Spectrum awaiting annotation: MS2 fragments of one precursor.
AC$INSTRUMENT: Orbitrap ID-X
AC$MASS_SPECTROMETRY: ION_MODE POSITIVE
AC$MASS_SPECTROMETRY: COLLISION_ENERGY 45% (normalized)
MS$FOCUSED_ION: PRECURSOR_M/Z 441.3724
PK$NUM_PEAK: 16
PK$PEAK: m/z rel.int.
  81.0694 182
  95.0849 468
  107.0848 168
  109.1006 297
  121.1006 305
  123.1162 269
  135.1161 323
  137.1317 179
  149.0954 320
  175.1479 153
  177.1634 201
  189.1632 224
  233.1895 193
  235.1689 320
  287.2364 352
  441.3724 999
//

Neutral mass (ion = [M+H]+): 441.3724 - 1.0073 = 440.3651 Da.
Candidates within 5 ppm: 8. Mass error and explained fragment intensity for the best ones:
C30H48O2 -0.7 ppm, 100%
C25H49ClN4 +1.2 ppm, 82%
C23H48N6S -2.3 ppm, 87%
C23H45FN6O +2.8 ppm, 83%
Best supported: C30H48O2, mass error -0.7 ppm, RDBE 7.
Assigned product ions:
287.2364 C20H31O+, loss of C10H18O
235.1689 C15H23O2+, loss of C15H26
189.1632 C14H21+, loss of C16H28O2
149.0954 C10H13O+, loss of C20H36O
135.1161 C10H15+, loss of C20H34O2
123.1162 C9H15+, loss of C21H34O2
121.1006 C9H13+, loss of C21H36O2
109.1006 C8H13+, loss of C22H36O2
95.0849 C7H11+, loss of C23H38O2
Matched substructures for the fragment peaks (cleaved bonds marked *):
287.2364 *CC1(C)C(*)C(=O)C=C2C3C(C)C(C)CCC3(C)CCC21C
235.1689 *C(=O)C1C(*)(C)CCC2C(C)(C)C(O)CCC12C
135.1161 *CC1(C)CCC(C)C(C)C1*
123.1162 *C1C(C)C(C)CCC1(*)C
It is neoilexonol, C30H48O2; SMILES string CC1CCC2(C)CCC3(C)C(=CC(=O)C4C5(C)CCC(O)C(C)(C)C5CCC43C)C2C1C.
How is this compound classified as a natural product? Terpenoids; Triterpenoids
Detected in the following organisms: Ilex goshiensis, Ilex buergeri
